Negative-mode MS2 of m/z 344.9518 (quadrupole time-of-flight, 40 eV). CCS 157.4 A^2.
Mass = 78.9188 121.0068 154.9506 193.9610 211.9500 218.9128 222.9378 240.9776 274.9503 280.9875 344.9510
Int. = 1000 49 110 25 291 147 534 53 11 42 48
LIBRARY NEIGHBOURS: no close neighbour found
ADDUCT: [M-H]-
FORMULA: C9H10BrF3N2O2S
FRAGMENTS: 222.9378 C7H3BrF3-; 218.9128 C6H4BrO2S-; 154.9506 C6H4Br-; 121.0068 C2H5N2O2S-; 78.9188 Br-
DIAGNOSTIC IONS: 78.9188 = bromide
SMILES: NCCNS(=O)(=O)c1ccc(Br)cc1C(F)(F)F
